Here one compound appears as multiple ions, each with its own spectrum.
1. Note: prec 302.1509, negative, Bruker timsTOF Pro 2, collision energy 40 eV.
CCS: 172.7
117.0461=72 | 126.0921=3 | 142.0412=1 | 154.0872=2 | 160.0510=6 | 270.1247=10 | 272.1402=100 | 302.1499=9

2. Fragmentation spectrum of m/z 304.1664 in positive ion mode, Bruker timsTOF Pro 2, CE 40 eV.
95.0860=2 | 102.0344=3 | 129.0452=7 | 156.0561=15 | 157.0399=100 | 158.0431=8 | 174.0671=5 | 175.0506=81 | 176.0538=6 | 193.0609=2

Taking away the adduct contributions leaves 303.1582 from 302.1509 as [M-H]-, 303.1591 from 304.1664 as [M+H]+.
Determine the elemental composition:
C16H21N3O3
Which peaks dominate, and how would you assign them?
from the [M-H]- precursor, 272.1402 C15H18N3O2-; 270.1247 C15H16N3O2-; 160.0510 C8H6N3O-; 126.0921 C7H12NO-; 117.0461 C7H5N2-
Tentative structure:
O=C(NC1CCC(CO)CC1)c1cccc2[nH]c(CO)nc12
